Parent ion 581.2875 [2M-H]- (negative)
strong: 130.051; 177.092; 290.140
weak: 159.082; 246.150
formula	C16H21NO4
fragments	290.140 C16H20NO4-; 159.082 C11H11O-; 130.051 C5H8NO3-
groups	carboxylic acid, amide, benzene ring, morpholine
smiles	CC(C)(CC(=O)N1CCOCC1C(=O)O)c1ccccc1
instrument	Bruker timsTOF Pro 2
collision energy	40 eV
ccs	236.5
